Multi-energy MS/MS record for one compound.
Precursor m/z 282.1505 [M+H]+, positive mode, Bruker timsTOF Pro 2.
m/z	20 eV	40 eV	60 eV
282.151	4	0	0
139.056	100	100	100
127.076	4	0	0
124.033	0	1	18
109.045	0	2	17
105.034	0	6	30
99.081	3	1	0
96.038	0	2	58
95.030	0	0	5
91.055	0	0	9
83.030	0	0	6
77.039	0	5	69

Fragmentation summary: 139.056 C8H8FO+, 124.033 C7H5FO+, 109.045 C7H6F+, 96.038 C6H5F+. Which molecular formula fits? C15H20FNO3. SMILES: COc1ccc(CNC(=O)C2CCCOC2C)cc1F.
